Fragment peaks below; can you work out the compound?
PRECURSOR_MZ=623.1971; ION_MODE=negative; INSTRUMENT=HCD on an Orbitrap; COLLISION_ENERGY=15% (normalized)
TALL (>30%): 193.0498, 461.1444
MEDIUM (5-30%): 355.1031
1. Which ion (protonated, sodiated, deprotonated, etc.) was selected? [M-H]-
2. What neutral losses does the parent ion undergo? C6H10O5 (an anhydrohexose) to 461.1444
3. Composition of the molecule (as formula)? C29H36O15
4. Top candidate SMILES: COc1cc(C=CC(=O)OCc2ccc(OC3OC(CO)C(O)C(O)C3O)cc2)ccc1OC1OC(CO)C(O)C(O)C1O
5. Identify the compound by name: Bletilloside A
